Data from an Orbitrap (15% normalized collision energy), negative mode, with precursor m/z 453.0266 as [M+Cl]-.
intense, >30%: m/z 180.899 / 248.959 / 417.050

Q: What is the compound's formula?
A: C17H15Cl2F3N4O
Q: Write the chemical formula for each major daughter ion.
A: 417.050 C17H14Cl2F3N4O-
Q: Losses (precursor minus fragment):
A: ClH (hydrogen chloride) to 417.050
Q: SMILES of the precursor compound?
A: O=C(Nc1cccc(Cl)c1)N1CCN(c2ncc(C(F)(F)F)cc2Cl)CC1
Q: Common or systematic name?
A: 4-[3-CHLORO-5-(TRIFLUOROMETHYL)PYRIDIN-2-YL]-N-(3-CHLOROPHENYL)PIPERAZINE-1-CARBOXAMIDE
